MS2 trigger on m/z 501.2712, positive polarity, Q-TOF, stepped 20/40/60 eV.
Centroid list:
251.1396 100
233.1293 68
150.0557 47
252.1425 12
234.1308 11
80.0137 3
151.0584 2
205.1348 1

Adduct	[2M+H]+
Neutral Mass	250.1317
Formula	C13H18N2O3
Rdbe	6
Groups	amide; alcohol; pyrrolidine
Smiles	CC1(O)CCN(C(=O)c2onc3c2CCCC3)C1
